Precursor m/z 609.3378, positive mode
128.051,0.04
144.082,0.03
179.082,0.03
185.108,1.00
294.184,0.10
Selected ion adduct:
[2M+Na]+
What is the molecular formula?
C15H23N3O3
MS2 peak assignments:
185.108 C12H13N2+; 179.082 C9H11N2O2+
Rings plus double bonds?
6
Which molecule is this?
2-amino-2-(oxan-4-yl)-N-(5-propoxypyridin-3-yl)acetamide
What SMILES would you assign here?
C(C)COc1cncc(NC(=O)C(N)C2CCOCC2)c1
Instrument:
Bruker timsTOF Pro 2
CE:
60 eV
Collision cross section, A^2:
247.7
